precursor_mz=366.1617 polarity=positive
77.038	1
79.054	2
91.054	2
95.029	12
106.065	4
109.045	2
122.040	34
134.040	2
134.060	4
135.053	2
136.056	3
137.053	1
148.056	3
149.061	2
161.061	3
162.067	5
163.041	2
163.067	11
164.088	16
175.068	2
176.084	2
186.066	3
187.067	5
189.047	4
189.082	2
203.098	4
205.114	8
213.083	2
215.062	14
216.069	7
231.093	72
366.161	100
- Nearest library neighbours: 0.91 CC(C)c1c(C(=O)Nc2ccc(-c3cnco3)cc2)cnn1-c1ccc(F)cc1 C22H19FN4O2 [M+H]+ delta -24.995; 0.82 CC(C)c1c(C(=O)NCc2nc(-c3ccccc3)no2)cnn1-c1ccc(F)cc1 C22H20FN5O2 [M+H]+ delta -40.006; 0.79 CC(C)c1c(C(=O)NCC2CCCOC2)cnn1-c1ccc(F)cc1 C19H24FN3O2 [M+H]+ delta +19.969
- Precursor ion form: [M+H]+
- Formulas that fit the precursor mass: C21H20FN3O2 (+1.3 ppm), C11H18F3N9O2 (+2.4 ppm), C10H22F3N5O6 (+6.0 ppm); 75 CHNOPSFCl formulas within 10 ppm
- Molecular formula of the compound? C21H20FN3O2
- Annotate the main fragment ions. 231.093 C13H12FN2O+, 215.062 C12H8FN2O+, 205.114 C12H14FN2+, 163.067 C9H8FN2+, 95.029 C6H4F+
- What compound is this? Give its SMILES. CC(C)c1c(C(=O)Nc2ccc3c(c2)COC3)cnn1-c1ccc(F)cc1
- Best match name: N-(1,3-dihydro-2-benzofuran-5-yl)-1-(4-fluorophenyl)-5-(propan-2-yl)-1H-pyrazole-4-carboxamide
- Which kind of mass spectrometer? Bruker timsTOF Pro 2
- Energy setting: stepped 20/40/60 eV
- Collision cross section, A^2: 194.5
